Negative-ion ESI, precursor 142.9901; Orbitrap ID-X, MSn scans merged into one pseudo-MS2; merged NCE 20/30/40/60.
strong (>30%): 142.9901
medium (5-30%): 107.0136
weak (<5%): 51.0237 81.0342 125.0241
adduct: [M-H]-
candidate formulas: C5H5O3P (-1.8 ppm), C4HFN2O3 (+1.8 ppm), C6H5ClO2 (-3.0 ppm)
formula: C6H5ClO2
fragments: 107.0136 C6H3O2-
class: Phenols / Benzenediols
smiles: Oc1ccc(Cl)cc1O
name: 4-Chlorocatechol
